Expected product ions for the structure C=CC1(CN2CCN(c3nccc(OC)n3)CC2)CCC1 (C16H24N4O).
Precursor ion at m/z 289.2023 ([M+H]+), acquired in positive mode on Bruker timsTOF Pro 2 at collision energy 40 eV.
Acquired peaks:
strong (>30%): 152.0829 178.0987
medium (5-30%): 95.0612 95.0865 109.0403 124.0878 126.0673
weak (<5%): 77.0393 83.0613 93.0705 96.0454 137.0592 138.0670 150.0676 180.1143 207.1255
CCS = 172.2
